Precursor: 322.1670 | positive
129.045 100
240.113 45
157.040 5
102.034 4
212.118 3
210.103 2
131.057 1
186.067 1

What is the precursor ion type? [M+H]+
Monoisotopic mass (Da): 321.1590
Suggest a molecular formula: C18H19N5O
Assigned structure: Cc1cnn(CC2CCCN2C(=O)c2cnc3ccccc3n2)c1
Instrument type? Bruker timsTOF Pro 2
Collision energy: 40 eV
CCS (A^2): 179.7
